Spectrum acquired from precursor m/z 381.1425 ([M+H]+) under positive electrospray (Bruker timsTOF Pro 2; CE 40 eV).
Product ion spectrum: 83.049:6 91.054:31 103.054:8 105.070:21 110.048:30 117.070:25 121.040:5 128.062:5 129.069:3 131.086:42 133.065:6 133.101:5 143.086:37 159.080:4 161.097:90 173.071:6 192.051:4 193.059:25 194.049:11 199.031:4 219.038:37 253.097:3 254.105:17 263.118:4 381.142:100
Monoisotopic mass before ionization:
380.1348
Molecular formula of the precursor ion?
C19H20F3N2O3+
Assigned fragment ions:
219.038 C8H6F3N2O2+, 143.086 C11H11+, 131.086 C10H11+
What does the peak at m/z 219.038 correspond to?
C8H6F3N2O2+
Lost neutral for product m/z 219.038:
C11H14O
Identify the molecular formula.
C19H19F3N2O3
Compute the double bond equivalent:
10
Functional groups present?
amide, benzene ring, pyridine, trifluoromethyl
Canonical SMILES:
O=C(Nc1ccc(OCC(F)(F)F)nc1)C1(c2ccccc2)CCOCC1
Compound:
4-phenyl-N-[6-(2,2,2-trifluoroethoxy)pyridin-3-yl]oxane-4-carboxamide
